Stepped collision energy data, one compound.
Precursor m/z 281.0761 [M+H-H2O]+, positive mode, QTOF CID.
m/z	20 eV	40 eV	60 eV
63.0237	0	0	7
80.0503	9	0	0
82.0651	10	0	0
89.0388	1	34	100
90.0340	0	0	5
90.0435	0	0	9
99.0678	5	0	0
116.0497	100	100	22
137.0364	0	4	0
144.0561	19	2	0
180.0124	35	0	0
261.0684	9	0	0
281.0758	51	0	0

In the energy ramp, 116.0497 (C8H6N+) starts as the base peak and 89.0388 (C7H5+) ends as it.
{"fragments": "180.0124 C8H6NO2S+; 116.0497 C8H6N+; 89.0388 C7H5+; 82.0651 C5H8N+", "formula": "C13H15FN2O3S", "smiles": "Cc1ccc(C#N)cc1S(=O)(=O)N1CC(F)CC1CO", "name": "3-{[(2S,4S)-4-fluoro-2-(hydroxymethyl)pyrrolidin-1-yl]sulfonyl}-4-methylbenzonitrile"}
